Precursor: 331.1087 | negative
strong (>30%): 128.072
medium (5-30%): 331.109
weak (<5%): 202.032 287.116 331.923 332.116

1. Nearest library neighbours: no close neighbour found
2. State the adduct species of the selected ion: [M-H]-
3. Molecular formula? C17H17FN2O4
4. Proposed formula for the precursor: C17H16FN2O4-
5. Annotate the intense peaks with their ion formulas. 287.116 C16H16FN2O2-, 128.072 C6H10NO2-
6. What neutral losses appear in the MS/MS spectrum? CO2 (carbon dioxide) to 287.116
7. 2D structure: O=C(O)C1CCCN(C(=O)Cc2coc(-c3ccc(F)cc3)n2)C1
8. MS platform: Bruker timsTOF Pro 2
9. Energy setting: 20 eV
10. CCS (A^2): 191.8
